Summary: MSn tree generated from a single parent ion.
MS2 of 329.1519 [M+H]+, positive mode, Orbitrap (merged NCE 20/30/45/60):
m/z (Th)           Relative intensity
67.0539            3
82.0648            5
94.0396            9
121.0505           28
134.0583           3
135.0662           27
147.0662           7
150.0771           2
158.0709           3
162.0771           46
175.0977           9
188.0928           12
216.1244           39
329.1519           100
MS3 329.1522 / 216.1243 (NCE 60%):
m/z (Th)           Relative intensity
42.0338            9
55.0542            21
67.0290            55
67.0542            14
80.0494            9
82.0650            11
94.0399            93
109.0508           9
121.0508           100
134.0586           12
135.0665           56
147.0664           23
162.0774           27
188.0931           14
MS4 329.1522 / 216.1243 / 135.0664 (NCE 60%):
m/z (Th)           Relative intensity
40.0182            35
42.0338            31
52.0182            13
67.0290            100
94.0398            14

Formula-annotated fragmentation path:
C16H18FN6O+, minus C5H4FNO gives C11H14N5+, minus C5H7N gives C6H7N4+
{"formula": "C16H17FN6O", "name": "5-fluoro-2-[(1-{3-methyl-[1,2,4]triazolo[4,3-a]pyrazin-8-yl}pyrrolidin-3-yl)methoxy]pyridine", "smiles": "Cc1nnc2c(N3CCC(COc4ccc(F)cn4)C3)nccn12"}
